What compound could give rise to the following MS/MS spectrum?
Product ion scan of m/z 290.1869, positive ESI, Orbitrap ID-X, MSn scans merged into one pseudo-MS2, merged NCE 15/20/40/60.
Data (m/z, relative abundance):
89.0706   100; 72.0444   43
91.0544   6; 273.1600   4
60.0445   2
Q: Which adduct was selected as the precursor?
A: [M+H]+
Q: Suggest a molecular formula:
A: C16H23N3O2
Q: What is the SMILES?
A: NC(=O)CCNC(=O)NC1CCC(c2ccccc2)CC1
